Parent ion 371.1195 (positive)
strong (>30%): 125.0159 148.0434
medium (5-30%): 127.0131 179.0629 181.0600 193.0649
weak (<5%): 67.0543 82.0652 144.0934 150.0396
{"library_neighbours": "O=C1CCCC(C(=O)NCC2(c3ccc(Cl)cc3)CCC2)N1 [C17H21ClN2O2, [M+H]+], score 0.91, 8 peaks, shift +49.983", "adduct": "[M+H]+", "neutral_mass": "370.1118", "formula": "C17H23ClN2O3S", "groups": "amide; sulfone; tertiary amine; benzene ring; aryl chloride", "smiles": "O=C(CN1CCS(=O)(=O)CC1)NC1(c2cccc(Cl)c2)CCCC1", "instrument": "Bruker timsTOF Pro 2", "collision_energy": "40 eV", "ccs": "189.6"}
